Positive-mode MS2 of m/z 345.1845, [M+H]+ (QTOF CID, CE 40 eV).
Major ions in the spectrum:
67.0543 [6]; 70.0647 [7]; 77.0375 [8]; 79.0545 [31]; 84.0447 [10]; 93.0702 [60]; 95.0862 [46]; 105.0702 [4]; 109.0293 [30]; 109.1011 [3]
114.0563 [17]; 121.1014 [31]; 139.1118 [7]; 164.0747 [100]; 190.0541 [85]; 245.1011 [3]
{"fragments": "190.0541 C7H12NO3S+; 164.0747 C6H14NO2S+; 93.0702 C7H9+", "formula": "C16H28N2O4S", "rdbe": "4", "smiles": "CC1CN(C(=O)NC2CCOC3(CCCC3)C2)CC(C)S1(=O)=O", "name": "2,6-dimethyl-N-{6-oxaspiro[4.5]decan-9-yl}-1,1-dioxo-1lambda6-thiomorpholine-4-carboxamide"}
